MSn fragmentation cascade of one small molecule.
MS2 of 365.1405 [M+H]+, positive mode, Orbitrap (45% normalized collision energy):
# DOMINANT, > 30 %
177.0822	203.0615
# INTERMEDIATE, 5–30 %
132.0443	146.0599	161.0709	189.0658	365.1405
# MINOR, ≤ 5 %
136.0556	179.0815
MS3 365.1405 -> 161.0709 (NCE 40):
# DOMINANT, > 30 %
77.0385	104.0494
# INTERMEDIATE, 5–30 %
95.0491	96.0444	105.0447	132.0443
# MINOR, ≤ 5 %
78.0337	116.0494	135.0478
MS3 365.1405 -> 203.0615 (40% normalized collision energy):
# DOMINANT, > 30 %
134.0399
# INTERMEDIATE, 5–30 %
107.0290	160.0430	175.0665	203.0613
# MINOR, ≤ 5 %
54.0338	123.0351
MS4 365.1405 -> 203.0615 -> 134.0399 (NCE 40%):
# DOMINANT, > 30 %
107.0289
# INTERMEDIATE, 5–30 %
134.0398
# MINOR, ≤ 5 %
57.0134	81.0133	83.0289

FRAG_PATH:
C20H18FN4O2+ -(C11H9FN2O)-> C9H9N2O+
C20H18FN4O2+ -(C9H10N2O)-> C11H8FN2O+
- Which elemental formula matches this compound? C20H17FN4O2
- Translate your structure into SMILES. Cn1nc(-c2ccc(F)cc2)cc1C(=O)Nc1ccc2c(c1)C(=O)NCC2
